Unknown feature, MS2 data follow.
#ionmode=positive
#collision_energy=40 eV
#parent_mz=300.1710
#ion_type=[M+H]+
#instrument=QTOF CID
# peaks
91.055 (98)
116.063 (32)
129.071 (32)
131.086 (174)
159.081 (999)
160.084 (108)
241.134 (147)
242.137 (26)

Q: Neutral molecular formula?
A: C17H21N3O2
Q: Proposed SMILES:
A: CC(=O)NC(C)(C)c1noc(-c2ccc3c(c2)CCCC3)n1
Q: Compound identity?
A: N-{2-[5-(5,6,7,8-tetrahydronaphthalen-2-yl)-1,2,4-oxadiazol-3-yl]propan-2-yl}acetamide
